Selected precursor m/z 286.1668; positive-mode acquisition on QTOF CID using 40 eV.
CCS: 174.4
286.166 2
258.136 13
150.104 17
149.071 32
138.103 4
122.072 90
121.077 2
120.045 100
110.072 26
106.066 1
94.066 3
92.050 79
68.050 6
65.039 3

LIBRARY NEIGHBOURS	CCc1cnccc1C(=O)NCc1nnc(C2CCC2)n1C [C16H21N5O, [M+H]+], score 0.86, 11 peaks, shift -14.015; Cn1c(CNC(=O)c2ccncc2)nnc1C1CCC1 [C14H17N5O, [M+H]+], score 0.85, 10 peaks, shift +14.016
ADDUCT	[M+H]+
FORMULA	C15H19N5O
NAME	N-[(5-cyclobutyl-4-methyl-4H-1,2,4-triazol-3-yl)methyl]-5-methylpyridine-3-carboxamide
SMILES	C1CC(c2nnc(CNC(=O)c3cncc(C)c3)n2C)C1
